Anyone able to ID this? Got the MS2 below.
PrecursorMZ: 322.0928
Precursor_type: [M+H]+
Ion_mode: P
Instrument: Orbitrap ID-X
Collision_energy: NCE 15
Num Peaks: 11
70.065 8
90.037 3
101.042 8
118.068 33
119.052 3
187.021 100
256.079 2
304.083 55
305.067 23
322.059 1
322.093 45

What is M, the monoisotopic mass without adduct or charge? 321.0857
Losses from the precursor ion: H3N (ammonia) to 305.067; H2O (water) to 304.083
Composition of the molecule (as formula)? C16H19NO2S2
Any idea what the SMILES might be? CSCCC(O)CNC(=O)c1ccc(-c2ccsc2)cc1
